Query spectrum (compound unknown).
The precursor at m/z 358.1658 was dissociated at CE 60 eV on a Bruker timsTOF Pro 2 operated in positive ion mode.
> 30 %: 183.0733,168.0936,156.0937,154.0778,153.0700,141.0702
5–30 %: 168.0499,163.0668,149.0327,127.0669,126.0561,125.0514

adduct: [M+H]+
neutral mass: 357.1577
precursor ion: C16H20F4N5+
fragments: 183.0733 C9H9F2N2+; 168.0936 C8H11FN3+; 163.0668 C9H8FN2+; 156.0937 C7H11FN3+; 154.0778 C7H9FN3+; 149.0327 C5H4F3N2+; 127.0669 C6H8FN2+; 125.0514 C6H6FN2+
formula: C16H19F4N5
rdbe: 8
groups: imidazole; pyrimidine; trifluoromethyl; aryl fluoride
smiles: CCc1ncnc(N(C)CC2CCc3nc(C(F)(F)F)cn3C2)c1F
